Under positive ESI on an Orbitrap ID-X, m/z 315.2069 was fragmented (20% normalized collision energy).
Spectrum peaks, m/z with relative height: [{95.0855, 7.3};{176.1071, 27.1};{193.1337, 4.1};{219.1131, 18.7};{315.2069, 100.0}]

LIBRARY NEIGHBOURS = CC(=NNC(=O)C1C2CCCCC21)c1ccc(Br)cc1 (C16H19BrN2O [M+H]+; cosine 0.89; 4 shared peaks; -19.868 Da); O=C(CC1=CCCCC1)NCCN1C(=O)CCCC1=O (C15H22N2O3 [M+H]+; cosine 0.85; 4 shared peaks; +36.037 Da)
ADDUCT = [M+H]+
CANDIDATE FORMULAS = C10H28FN6O2P (+0.3 ppm), C11H28ClFN6O (-0.3 ppm), C19H26N2O2 (+0.6 ppm), C16H27FN2O3 (-3.0 ppm), C14H27ClN6 (+3.3 ppm); 11 CHNOPSFCl formulas within 5 ppm
FORMULA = C19H26N2O2
FRAGMENTS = 219.1131 C12H15N2O2+; 193.1337 C11H17N2O+; 176.1071 C11H14NO+; 95.0855 C7H11+
SMILES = COc1ccccc1N1CCC(NC(=O)C(C2CC2)C2CC2)C1
